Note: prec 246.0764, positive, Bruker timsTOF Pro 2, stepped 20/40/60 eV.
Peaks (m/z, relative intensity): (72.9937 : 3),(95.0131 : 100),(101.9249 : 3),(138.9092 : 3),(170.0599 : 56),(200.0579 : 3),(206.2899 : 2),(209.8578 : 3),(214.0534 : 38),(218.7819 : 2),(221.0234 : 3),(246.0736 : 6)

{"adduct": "[M+H]+", "formula": "C13H11NO4", "fragments": "170.0599 C11H8NO+, 95.0131 C5H3O2+", "groups": "ester, amide, methoxy, benzene ring, furan", "name": "methyl 4-(furan-3-amido)benzoate", "smiles": "COC(=O)c1ccc(NC(=O)c2ccoc2)cc1"}
